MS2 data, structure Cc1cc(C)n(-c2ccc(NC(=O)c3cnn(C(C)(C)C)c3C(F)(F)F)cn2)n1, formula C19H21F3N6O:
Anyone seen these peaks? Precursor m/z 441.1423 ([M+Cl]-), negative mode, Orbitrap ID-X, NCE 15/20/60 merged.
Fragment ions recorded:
64.0063 4
65.0140 17
106.0030 8
121.0764 7 C7H9N2-
135.0170 71 C4H2F3N2-
138.0107 4
191.0795 8 C8H10F3N2-
405.1656 100 C19H20F3N6O-
